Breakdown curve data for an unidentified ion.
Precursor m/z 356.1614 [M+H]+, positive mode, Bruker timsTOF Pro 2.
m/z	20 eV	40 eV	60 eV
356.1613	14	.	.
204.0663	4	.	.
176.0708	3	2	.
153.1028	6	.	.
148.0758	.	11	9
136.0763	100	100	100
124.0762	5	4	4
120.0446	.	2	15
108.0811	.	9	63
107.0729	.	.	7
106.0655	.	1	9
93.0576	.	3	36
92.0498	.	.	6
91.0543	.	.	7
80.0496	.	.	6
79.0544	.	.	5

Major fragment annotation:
148.0758 C9H10NO+; 136.0763 C8H10NO+; 120.0446 C7H6NO+; 108.0811 C7H10N+; 93.0576 C6H7N+
Top-ranked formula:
C19H21N3O4
SMILES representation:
N(Cc1c(C)cc(C)[nH]c1=O)C(=O)CN1C(=O)C(C)Oc2ccccc21
